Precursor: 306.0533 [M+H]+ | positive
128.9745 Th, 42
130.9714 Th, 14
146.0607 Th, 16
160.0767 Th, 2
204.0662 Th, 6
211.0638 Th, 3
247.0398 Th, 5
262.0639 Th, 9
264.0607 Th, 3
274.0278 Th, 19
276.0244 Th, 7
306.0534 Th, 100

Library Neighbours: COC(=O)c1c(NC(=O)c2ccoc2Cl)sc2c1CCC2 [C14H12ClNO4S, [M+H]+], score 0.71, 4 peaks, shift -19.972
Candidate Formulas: C8H18Cl2N3O3P (-0.9 ppm), C15H12ClNO4 (+1.8 ppm), C10H12ClF4NO3 (+6.0 ppm), C13H9ClFN5O (-6.4 ppm), C10H18ClF2NOS2 (-8.6 ppm); 65 CHNOPSFCl formulas within 10 ppm
Formula: C15H12ClNO4
Fragments: 274.0278 C14H9ClNO3+; 262.0639 C14H13ClNO2+; 247.0398 C13H10ClNO2+; 211.0638 C13H9NO2+; 204.0662 C11H10NO3+; 146.0607 C9H8NO+; 128.9745 C5H2ClO2+
Rdbe: 10
Smiles: COC(=O)c1ccc2c(c1)CCN2C(=O)c1ccc(Cl)o1
Instrument: Bruker timsTOF Pro 2
Collision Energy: 20 eV
Ccs: 167.8
